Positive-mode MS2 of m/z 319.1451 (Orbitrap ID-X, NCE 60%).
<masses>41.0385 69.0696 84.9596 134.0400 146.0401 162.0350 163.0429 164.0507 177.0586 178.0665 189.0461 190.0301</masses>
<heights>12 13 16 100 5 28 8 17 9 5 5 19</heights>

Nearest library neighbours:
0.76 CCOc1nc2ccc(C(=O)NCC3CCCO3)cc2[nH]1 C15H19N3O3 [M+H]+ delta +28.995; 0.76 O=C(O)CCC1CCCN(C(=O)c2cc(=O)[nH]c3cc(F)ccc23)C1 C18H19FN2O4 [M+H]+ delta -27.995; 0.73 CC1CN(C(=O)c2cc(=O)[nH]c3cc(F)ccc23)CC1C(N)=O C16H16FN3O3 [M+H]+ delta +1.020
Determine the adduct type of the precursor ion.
[M+H]+
Formula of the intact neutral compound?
C17H19FN2O3
Formula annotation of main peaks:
190.0301 C10H5FNO2+, 164.0507 C9H7FNO+, 162.0350 C9H5FNO+, 134.0400 C8H5FN+, 69.0696 C5H9+
Going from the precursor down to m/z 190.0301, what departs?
C7H15NO
Key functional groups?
amide; benzene ring; pyridine; morpholine; aryl fluoride
Top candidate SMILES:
CCC1(C)COCCN1C(=O)c1cc(=O)[nH]c2ccc(F)cc12
